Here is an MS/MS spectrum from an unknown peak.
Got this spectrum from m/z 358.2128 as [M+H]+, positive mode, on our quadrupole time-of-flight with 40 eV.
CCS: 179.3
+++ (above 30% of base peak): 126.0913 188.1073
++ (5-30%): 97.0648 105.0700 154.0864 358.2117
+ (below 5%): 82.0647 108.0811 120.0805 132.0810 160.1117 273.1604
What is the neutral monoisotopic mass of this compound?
357.2052
What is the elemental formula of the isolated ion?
C20H28N3O3+
Which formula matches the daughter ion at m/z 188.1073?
C12H14NO+
Formula:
C20H27N3O3
RDBE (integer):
9
Which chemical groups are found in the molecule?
amide, lactam, secondary amine, benzene ring, pyrrolidine
Structure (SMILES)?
O=C1CCCN1Cc1ccc(CNC(=O)C23CCOCC2CNC3)cc1
